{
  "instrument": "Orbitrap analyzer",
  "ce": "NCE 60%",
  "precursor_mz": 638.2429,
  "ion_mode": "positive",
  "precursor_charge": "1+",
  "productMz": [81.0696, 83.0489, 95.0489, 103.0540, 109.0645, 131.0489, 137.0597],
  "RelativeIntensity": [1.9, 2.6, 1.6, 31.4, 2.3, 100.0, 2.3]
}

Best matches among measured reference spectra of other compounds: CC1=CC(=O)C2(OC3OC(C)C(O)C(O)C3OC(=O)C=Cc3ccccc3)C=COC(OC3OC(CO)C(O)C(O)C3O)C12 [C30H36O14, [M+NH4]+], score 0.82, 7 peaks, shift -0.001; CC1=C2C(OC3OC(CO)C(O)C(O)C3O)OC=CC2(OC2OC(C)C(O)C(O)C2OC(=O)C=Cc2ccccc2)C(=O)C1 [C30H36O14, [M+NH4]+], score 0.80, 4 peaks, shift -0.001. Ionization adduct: [M+NH4]+. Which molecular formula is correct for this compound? C30H36O14. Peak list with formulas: 131.0489 C9H7O+, 103.0540 C8H7+.
